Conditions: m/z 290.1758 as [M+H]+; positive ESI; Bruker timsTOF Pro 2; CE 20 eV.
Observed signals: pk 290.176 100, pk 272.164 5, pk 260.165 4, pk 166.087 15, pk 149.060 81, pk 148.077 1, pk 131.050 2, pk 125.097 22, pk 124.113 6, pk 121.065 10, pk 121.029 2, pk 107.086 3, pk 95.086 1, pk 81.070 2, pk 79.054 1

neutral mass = 289.1678
formula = C17H23NO3
neutral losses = H2O (water) to 272.164, CH2O (formaldehyde) to 260.165
smiles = CCOc1ccccc1C(=O)NC1(C)CCOC1C1CC1
